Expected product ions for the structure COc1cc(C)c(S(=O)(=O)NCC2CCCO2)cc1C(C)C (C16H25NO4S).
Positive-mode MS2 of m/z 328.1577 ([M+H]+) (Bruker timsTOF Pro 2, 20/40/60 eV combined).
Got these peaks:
84.0808  59.6 [C5H10N+]
91.0544  47.1 [C7H7+]
105.0702  52.3 [C8H9+]
115.0547  17.1
116.0622  20.8
117.0697  14.6 [C9H9+]
118.0772  7.9 [C9H10+]
121.0654  9.6 [C8H9O+]
129.0705  8.6 [C10H9+]
131.0860  36.0 [C10H11+]
133.0654  24.3
133.1016  30.1 [C10H13+]
135.0806  8.9
147.0809  7.3 [C10H11O+]
148.0887  31.4 [C10H12O+]
163.1125  96.6 [C11H15O+]
179.1074  24.4
191.1186  7.2
227.0743  100.0 [C11H15O3S+]
328.1577  13.1 [C16H26NO4S+]
CCS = 178.5
